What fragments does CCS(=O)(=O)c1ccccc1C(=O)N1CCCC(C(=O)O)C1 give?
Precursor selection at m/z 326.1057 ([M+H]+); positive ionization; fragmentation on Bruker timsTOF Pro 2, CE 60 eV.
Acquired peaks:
strong (>30%): 104.0261 168.9960
medium (5-30%): 76.0308 77.0393 85.0110 97.0112 113.0062 120.0210 121.0287 141.0013 151.9935
weak (<5%): 81.0351 92.0262 94.9952 122.9901 125.0056
CCS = 164.9
